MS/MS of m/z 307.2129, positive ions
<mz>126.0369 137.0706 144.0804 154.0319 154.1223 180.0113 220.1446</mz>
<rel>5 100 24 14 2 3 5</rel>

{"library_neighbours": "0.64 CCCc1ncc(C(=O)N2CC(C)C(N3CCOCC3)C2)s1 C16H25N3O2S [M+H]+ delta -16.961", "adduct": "[M+H]+", "formula": "C16H26N4O2", "fragments": "220.1446 C12H18N3O+, 137.0706 C7H9N2O+", "smiles": "Cc1nn(C)c(C)c1C(=O)NCC1(N2CCOCC2)CCC1", "instrument": "Orbitrap ID-X", "collision_energy": "NCE 45"}
